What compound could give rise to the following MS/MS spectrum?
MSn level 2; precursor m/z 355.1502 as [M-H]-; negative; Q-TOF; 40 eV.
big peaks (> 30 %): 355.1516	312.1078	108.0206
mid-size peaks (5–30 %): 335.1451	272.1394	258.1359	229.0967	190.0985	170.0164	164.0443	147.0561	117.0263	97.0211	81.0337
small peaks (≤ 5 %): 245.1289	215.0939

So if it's [M-H]-, the molecule itself is 355.1502 + 1.0073 = 356.1575 Da.
Of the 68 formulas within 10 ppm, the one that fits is C15H19F3N6O (+0.7 ppm, RDBE 8).
Interpreting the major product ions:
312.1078 C13H13F3N5O-, loss of C2H5N
258.1359 C13H16N5O-, loss of C2H2F3N
190.0985 C10H12N3O-, loss of C5H6F3N3
164.0443 C5H5F3N3-, loss of C10H13N3O
147.0561 C8H7N2O-, loss of C7H11F3N4
108.0206 C4H2N3O-, loss of C11H16F3N3
81.0337 C5H5O-, loss of C10H13F3N6
Fragments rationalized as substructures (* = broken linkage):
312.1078 *C(C(=O)Nc1cnn(CC(F)(F)F)c1)C(*)c1cnn(C)c1C
190.0985 *C(=O)C1CNCC1c1cnn(C)c1C
164.0443 *Nc1cnn(CC(F)(F)F)c1
108.0206 *C(=O)Nc1cnn(*)c1
Note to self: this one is Cc1c(C2CNCC2C(=O)Nc2cnn(CC(F)(F)F)c2)cnn1C, C15H19F3N6O.
